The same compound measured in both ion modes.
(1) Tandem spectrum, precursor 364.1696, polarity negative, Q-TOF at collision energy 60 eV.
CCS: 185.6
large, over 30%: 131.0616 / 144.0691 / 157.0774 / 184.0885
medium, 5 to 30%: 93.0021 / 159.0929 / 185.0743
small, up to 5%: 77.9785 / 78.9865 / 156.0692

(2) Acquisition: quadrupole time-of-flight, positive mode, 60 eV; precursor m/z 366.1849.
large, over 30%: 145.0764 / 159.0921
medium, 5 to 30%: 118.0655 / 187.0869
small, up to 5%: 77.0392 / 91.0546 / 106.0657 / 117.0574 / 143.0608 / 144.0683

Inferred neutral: 365.1769 from 364.1696 as [M-H]-, 365.1776 from 366.1849 as [M+H]+
1. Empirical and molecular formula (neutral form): C18H27N3O3S
2. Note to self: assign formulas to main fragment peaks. from the [M+H]+ precursor, 187.0869 C11H11N2O+; 159.0921 C10H11N2+; 145.0764 C9H9N2+; 106.0657 C7H8N+
3. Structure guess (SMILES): Cc1cccc2[nH]c(CCC(=O)NC(CC(C)C)CS(C)(=O)=O)nc12
